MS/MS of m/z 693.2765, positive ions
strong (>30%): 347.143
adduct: [2M+H]+
formula: C18H22N2O3S
precursor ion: C36H45N4O6S2+
rdbe: 9
smiles: CC(C)C(CNS(=O)(=O)c1ccc2c(c1)CCO2)c1cccnc1
name: N-[3-methyl-2-(pyridin-3-yl)butyl]-2,3-dihydro-1-benzofuran-5-sulfonamide
instrument: Bruker timsTOF Pro 2
collision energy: 20/40/60 eV combined
ccs: 261.5
